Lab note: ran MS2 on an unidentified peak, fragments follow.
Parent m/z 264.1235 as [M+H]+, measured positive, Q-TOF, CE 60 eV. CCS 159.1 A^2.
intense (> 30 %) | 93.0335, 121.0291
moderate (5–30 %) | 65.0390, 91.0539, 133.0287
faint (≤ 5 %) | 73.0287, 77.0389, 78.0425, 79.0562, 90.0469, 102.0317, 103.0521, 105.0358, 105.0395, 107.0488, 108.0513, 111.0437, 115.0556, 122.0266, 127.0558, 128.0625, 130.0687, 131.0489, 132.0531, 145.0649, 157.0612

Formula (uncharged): C14H17NO4. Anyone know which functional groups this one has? carboxylic acid; amide; benzene ring. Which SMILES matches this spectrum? O=C(O)CCNC(=O)c1ccccc1OCC1CC1.
